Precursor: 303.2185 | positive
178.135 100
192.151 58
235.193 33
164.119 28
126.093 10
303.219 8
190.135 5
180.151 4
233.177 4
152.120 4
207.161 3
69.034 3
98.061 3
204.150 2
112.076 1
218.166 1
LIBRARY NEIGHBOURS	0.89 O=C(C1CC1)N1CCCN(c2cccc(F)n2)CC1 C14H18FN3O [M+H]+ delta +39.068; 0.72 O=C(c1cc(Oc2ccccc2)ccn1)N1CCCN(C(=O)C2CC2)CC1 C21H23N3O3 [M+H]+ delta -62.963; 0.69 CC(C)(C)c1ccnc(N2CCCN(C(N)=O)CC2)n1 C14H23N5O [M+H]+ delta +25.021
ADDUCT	[M+H]+
FORMULA	C17H26N4O
SMILES	CCc1cc(CC)nc(N2CCCN(C(=O)C3CC3)CC2)n1
INSTRUMENT	Bruker timsTOF Pro 2
COLLISION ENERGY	40 eV
CCS	167.5
